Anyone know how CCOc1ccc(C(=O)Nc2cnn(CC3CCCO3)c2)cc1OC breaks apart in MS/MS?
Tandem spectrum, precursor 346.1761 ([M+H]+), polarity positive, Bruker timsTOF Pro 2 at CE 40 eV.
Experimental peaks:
85.066:6[C5H9O+] 93.034:4[C6H5O+] 110.037:7[C4H4N3O+] 123.045:10[C7H7O2+] 125.060:8[C7H9O2+] 151.040:100[C8H7O3+] 179.071:76[C10H11O3+] 262.119:7[C13H16N3O3+] 316.130:4[C16H18N3O4+] 346.177:3[C18H24N3O4+]
CCS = 194.6
